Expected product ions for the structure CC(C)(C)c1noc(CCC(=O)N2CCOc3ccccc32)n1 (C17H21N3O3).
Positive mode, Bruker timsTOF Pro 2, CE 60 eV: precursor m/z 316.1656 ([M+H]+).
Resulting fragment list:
over 30%:
106.066 [C7H8N+] / 120.045 [C7H6NO+] / 134.061 [C8H8NO+] / 136.076 [C8H10NO+] / 148.076 [C9H10NO+]
5 to 30%:
77.040 [C6H5+] / 79.055 [C6H7+] / 91.055 [C7H7+] / 92.050 [C6H6N+] / 93.034 [C6H5O+] / 162.056 [C9H8NO2+] / 172.076 [C11H10NO+]
Ion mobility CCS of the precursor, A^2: 178.2
